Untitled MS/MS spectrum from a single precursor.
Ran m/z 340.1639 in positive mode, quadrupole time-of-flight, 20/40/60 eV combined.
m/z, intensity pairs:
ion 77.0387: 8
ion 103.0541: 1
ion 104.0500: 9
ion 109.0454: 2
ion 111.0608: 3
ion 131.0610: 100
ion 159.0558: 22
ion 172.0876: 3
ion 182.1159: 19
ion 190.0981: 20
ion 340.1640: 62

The [M+H]+ assignment implies a neutral mass of 340.1639 - 1.0073 = 339.1566 Da.
Accurate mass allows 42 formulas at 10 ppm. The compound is C17H20F3N3O (+2.3 ppm, 8 rings plus double bonds).
Subformula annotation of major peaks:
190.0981 C10H12N3O+, loss of C7H9F3
182.1159 C8H15F3N+, loss of C9H6N2O
159.0558 C9H7N2O+, loss of C8H14F3N
111.0608 C7H8F+, loss of C10H13F2N3O
77.0387 C6H5+, loss of C11H16F3N3O; phenyl
Identified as 2-(1H-indazol-3-yl)-N-methyl-N-[(1s,4s)-4-(trifluoromethyl)cyclohexyl]acetamide (C17H20F3N3O); SMILES: CN(C(=O)Cc1n[nH]c2ccccc12)C1CCC(C(F)(F)F)CC1
